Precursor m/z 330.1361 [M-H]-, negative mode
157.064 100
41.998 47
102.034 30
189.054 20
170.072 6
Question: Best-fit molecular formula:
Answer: C19H17N5O
Question: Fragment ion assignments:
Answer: 157.064 C9H7N3-; 102.034 C7H4N-; 41.998 CNO-
Question: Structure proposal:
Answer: Cn1c(CCNC(=O)c2cccc(C#N)c2)nnc1-c1ccccc1
Question: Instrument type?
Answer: Orbitrap ID-X
Question: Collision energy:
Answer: NCE 60
